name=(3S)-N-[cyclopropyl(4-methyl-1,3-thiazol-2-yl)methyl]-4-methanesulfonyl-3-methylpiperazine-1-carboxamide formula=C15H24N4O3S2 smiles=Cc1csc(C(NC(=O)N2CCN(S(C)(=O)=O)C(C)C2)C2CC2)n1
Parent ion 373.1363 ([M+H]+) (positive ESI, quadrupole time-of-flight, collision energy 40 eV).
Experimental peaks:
152.054/1000[C8H10NS+] 150.038/210[C8H8NS+] 137.031/139[C7H7NS+] 179.085/45[C6H15N2O2S+] 112.022/21[C5H6NS+]
Ion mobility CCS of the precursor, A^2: 177.7
